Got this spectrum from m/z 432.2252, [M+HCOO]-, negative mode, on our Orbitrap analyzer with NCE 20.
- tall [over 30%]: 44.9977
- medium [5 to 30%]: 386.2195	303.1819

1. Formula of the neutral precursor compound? C20H29N5O3
2. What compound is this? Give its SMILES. Cn1cncc1C1C(C(=O)N2CCCC(CC(N)=O)C2)CCC(=O)N1C1CC1
